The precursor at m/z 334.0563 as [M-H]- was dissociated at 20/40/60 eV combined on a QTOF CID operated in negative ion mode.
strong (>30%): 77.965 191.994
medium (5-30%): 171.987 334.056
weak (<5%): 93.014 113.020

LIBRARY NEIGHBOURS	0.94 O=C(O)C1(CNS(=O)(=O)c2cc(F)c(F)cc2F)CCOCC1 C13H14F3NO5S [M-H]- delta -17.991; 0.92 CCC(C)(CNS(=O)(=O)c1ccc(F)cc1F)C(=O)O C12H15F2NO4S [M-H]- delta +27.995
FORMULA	C13H15F2NO5S
PRECURSOR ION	C13H14F2NO5S-
SMILES	O=C(O)C1(CNS(=O)(=O)c2c(F)cccc2F)CCOCC1
